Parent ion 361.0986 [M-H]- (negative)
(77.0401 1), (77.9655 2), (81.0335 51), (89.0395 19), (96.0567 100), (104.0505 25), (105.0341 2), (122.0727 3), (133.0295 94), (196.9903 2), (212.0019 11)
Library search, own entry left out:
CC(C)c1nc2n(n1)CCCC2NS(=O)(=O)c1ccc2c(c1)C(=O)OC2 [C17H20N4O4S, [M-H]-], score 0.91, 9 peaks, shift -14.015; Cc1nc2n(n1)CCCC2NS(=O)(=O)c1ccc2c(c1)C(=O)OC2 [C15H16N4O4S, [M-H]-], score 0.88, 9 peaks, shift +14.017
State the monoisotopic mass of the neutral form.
362.1049
Identify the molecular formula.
C16H18N4O4S
What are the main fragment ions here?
212.0019 C8H6NO4S-; 133.0295 C8H5O2-; 96.0567 C4H6N3-; 89.0395 C7H5-
The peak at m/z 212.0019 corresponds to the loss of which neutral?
C8H11N3
Note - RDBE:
10
Enter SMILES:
n1c(CC)nn2c1C(NS(=O)(=O)c1ccc3c(c1)C(=O)OC3)CCC2
Name:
N-{2-ethyl-5H,6H,7H,8H-[1,2,4]triazolo[1,5-a]pyridin-8-yl}-3-oxo-1,3-dihydro-2-benzofuran-5-sulfonamide
Instrument:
Bruker timsTOF Pro 2
CE:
60 eV
CCS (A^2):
182.8
